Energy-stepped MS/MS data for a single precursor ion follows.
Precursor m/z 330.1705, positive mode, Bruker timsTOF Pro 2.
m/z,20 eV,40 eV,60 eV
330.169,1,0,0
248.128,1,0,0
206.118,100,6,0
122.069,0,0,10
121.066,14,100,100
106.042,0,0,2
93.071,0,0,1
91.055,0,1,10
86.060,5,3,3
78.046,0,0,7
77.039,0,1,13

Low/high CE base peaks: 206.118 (C12H16NO2+) / 121.066 (C8H9O+).
Ion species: [M+H]+. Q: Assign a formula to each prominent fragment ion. 206.118 C12H16NO2+; 121.066 C8H9O+; 91.055 C7H7+; 77.039 C6H5+. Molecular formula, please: C19H23NO4. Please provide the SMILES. COc1ccc(CCC(=O)N2CCOCC2c2ccc(C)o2)cc1.
